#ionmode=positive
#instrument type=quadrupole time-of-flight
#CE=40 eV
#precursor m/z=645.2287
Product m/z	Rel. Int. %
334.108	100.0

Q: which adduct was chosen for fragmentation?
[2M+Na]+
Neutral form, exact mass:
311.1182
Molecular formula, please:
C16H14FN5O
What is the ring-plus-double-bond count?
12
Annotation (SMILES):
c1(C)c(NC(=O)c2cccnc2)nnn1Cc1ccccc1F
